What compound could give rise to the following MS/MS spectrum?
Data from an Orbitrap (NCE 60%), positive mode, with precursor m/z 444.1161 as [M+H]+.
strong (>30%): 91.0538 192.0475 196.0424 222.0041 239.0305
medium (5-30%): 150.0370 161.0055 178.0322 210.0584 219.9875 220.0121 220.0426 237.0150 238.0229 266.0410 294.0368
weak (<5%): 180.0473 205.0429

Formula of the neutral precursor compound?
C20H21N5O3S2
Structure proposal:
Nn1c(SCC(=O)NC(=O)NCc2ccccc2)nc2sc3c(c2c1=O)CCCC3
